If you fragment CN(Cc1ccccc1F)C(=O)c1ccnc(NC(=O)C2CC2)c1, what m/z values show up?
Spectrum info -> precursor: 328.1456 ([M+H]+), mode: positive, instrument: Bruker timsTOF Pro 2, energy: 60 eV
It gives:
Dominant, above 30% of base peak: 94.0528, 109.0453
Intermediate, 5-30%: 78.0339, 83.0294, 93.0448, 95.0605, 122.0720, 150.0669, 260.1205
Minor, below 5%: 123.0560, 138.0720, 185.0648
CCS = 180.9
